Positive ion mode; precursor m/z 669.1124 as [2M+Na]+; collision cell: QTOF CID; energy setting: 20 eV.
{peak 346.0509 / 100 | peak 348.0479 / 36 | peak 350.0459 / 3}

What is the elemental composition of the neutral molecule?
C13H14ClN5OS
